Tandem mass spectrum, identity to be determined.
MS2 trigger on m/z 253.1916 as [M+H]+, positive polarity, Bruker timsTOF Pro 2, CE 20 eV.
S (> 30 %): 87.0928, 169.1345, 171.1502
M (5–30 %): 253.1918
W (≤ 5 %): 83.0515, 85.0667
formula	C14H24N2O2
smiles	CC(C)CC(=O)N1CCN(C(=O)C2CCC2)CC1
name	1-(4-cyclobutanecarbonylpiperazin-1-yl)-3-methylbutan-1-one
